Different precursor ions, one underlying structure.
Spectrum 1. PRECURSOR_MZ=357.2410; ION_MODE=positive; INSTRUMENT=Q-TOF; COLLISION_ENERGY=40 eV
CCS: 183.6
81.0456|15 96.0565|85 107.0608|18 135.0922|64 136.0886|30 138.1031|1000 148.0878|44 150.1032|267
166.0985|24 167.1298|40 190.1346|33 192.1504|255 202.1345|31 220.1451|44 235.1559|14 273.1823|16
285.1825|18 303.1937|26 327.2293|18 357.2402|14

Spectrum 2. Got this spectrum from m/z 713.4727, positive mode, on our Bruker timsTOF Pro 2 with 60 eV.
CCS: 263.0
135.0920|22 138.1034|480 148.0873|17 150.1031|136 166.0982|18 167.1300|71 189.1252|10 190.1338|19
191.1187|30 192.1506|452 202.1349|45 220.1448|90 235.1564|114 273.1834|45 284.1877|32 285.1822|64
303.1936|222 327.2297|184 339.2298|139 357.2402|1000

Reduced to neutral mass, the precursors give 356.2337 from 357.2410 as [M+H]+; 356.2327 from 713.4727 as [2M+H]+.
{"formula": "C19H28N6O", "fragments": "from the [2M+H]+ precursor, 357.2402 C19H29N6O+; 327.2297 C18H27N6+; 303.1936 C15H23N6O+; 192.1506 C11H18N3+; 138.1034 C7H12N3+", "smiles": "c1cc(C2OCCC2NCc2nnc3n2CCCCC3)n(CC2CC2)n1"}
